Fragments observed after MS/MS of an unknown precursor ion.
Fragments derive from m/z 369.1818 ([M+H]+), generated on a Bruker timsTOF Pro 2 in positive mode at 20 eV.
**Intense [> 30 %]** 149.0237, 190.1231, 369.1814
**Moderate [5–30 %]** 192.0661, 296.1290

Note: [M+H]+ assumed; M = 369.1818 - 1.0073 = 368.1745 Da.
67 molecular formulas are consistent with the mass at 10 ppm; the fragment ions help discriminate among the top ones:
C18H25FN2O5 -0.6 ppm, 100%
C14H24N8O2S +0.6 ppm, 100%
C21H24N2O4 +2.5 ppm, 100%
C16H25ClN6O2 +4.8 ppm, 100%
C15H25N6O3P +5.3 ppm, 100%
Candidate C21H24N2O4 preferred (+2.5 ppm, RDBE 11); candidates such as C18H25FN2O5 achieve the same coverage only with more heteroatom kinds.
Annotated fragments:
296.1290 C18H18NO3+, loss of C3H7NO
192.0661 C10H10NO3+, loss of C11H15NO
190.1231 C12H16NO+, loss of C9H9NO3
149.0237 C8H5O3+, loss of C13H20N2O
Here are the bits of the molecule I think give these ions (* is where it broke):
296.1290 *C(CN(C)C(=O)c1ccc(C(=O)O)cc1)C(*)c1ccccc1
192.0661 *CN(C)C(=O)c1ccc(C(=O)O)cc1
190.1231 *CC1OCCN(C)C1c1ccccc1
149.0237 *C(=O)c1ccc(C(=O)O)cc1
Result: 4-[methyl({[(2S,3S)-4-methyl-3-phenylmorpholin-2-yl]methyl})carbamoyl]benzoic acid | C21H24N2O4 | c1ccccc1C1C(CN(C)C(=O)c2ccc(C(=O)O)cc2)OCCN1C
